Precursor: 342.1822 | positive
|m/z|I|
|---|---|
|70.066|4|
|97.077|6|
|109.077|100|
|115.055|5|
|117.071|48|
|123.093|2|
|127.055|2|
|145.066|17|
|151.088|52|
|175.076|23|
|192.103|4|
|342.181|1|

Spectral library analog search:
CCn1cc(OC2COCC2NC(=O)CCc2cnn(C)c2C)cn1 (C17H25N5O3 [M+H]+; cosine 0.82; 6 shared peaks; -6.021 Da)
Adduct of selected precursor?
[M+H]+
Monoisotopic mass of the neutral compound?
341.1739
Formula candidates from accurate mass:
C19H23N3O3 (+2.9 ppm), C15H27F3NO2P (+5.2 ppm), C14H32ClN3S2 (+6.8 ppm), C14H21F2N7O (-7.7 ppm); 41 CHNOPSFCl formulas within 10 ppm
What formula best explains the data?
C19H23N3O3
MS2 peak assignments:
151.088 C8H11N2O+, 117.071 C9H9+, 109.077 C6H9N2+
2D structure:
Cc1n[nH]c(C)c1CCC(=O)N1CCCC1c1ccc2c(c1)OCO2
What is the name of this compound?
1-[2-(1,3-dioxaindan-5-yl)pyrrolidin-1-yl]-3-(3,5-dimethyl-1H-pyrazol-4-yl)propan-1-one
Instrument:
Bruker timsTOF Pro 2
Which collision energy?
40 eV
Collision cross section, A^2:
172.7
